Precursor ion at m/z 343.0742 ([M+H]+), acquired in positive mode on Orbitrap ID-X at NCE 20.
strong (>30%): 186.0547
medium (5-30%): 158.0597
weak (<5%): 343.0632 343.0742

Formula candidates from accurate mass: C20H10F4O (+0.4 ppm), C17H14N2O4S (-1.5 ppm), C15H8F2N6O2 (-2.2 ppm), C10H16F5O5P (+4.0 ppm); 59 CHNOPSFCl formulas within 5 ppm. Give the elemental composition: C17H14N2O4S. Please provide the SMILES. COC(=O)c1sccc1NC(=O)COc1cccc2cccnc12. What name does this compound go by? methyl 3-{[(8-quinolinyloxy)acetyl]amino}-2-thiophenecarboxylate.
